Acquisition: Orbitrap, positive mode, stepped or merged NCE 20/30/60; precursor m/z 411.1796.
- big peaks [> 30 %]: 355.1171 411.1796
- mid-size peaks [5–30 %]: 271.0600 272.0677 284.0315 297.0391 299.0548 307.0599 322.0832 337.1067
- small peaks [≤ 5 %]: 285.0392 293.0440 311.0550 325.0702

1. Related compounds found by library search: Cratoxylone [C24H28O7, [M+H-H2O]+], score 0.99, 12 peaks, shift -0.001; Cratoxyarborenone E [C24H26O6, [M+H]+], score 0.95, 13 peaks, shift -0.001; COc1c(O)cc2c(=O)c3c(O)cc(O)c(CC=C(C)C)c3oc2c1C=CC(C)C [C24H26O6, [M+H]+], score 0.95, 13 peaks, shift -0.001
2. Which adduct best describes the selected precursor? [M+H]+
3. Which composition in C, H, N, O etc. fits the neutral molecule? C24H26O6
4. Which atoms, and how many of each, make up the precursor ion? C24H27O6+
5. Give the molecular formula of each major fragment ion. 355.1171 C20H19O6+, 337.1067 C20H17O5+, 307.0599 C18H11O5+, 299.0548 C16H11O6+, 297.0391 C16H9O6+, 284.0315 C15H8O6+, 272.0677 C15H12O5+, 271.0600 C15H11O5+
6. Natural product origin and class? Shikimates and Phenylpropanoids / Xanthones / Plant xanthones
7. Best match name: 1-Isomangostin
8. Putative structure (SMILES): COc1c(O)cc2oc3cc(O)c4c(c3c(=O)c2c1CC=C(C)C)OC(C)(C)CC4
9. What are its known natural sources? Garcinia mangostana
